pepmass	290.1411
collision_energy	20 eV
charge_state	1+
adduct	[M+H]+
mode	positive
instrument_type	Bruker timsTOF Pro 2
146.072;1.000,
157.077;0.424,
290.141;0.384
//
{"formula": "C17H15N5", "smiles": "CN(Cc1cnn(-c2ccccc2)c1)c1ccc(C#N)cn1"}
